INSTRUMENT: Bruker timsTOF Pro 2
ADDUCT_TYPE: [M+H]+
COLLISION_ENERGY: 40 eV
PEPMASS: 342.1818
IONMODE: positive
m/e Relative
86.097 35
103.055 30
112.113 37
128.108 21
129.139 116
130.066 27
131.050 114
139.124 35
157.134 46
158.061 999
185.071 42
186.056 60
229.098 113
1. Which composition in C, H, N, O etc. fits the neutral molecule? C19H23N3O3
2. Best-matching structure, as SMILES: CC(C)CC1C(=O)NCCN1C(=O)Cc1cc2ccccc2c(=O)[nH]1
